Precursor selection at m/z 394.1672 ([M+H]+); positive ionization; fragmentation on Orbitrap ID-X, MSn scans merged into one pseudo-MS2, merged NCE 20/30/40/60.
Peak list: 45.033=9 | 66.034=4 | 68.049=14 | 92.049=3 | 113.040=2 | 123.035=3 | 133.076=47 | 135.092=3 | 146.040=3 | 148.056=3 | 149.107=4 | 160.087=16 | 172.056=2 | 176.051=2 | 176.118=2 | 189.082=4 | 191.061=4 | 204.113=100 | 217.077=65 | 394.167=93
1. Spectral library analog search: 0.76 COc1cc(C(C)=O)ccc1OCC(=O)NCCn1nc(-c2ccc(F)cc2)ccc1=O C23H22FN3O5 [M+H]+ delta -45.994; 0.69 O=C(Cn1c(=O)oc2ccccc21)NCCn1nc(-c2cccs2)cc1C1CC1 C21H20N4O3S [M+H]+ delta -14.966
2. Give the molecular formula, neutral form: C21H20FN5O2
3. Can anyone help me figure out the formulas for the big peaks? 217.077 C12H10FN2O+, 204.113 C11H14N3O+, 189.082 C11H10FN2+, 160.087 C9H10N3+, 133.076 C8H9N2+
4. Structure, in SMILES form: Cc1cc(C(=O)NCCn2nc(-c3ccc(F)cc3)ccc2=O)nc(C2CC2)n1
